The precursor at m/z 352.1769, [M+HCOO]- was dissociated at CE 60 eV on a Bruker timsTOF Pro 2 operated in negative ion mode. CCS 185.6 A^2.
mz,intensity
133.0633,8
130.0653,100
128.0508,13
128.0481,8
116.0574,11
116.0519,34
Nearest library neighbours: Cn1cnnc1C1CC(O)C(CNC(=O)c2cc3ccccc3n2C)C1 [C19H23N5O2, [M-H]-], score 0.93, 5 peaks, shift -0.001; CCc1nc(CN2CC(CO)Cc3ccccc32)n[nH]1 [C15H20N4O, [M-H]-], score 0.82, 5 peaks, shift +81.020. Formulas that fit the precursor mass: C18H21N5 (-3.3 ppm), C11H26N5O3P (+4.5 ppm), C18H26FNS (+5.5 ppm); 16 CHNOPSFCl formulas within 10 ppm. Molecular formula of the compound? C18H21N5. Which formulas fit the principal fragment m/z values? 130.0653 C9H8N-; 128.0508 C9H6N-; 116.0519 C8H6N-. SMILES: C1CN(C)CCN1c1ncc(CNc2cccc(C#C)c2)cn1.
